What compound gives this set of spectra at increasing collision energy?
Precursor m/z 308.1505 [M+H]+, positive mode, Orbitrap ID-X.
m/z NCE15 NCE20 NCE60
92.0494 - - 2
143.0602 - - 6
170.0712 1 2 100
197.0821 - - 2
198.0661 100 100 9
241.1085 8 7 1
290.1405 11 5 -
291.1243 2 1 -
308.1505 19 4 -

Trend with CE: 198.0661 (C11H8N3O+) dominant early, 170.0712 (C10H8N3+) dominant late.
What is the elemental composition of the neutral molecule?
C17H17N5O
Molecular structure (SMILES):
O=C(NCCn1cccc1)c1cccc(Nc2ncccn2)c1
